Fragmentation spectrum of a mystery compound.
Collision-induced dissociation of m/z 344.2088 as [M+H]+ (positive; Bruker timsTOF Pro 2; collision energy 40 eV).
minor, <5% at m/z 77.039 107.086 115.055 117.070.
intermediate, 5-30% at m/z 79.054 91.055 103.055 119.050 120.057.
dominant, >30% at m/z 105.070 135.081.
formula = C18H25N5O2
smiles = COCc1ccc(Cn2nnnc2N2CC(C)OC3(CCC3)C2)cc1
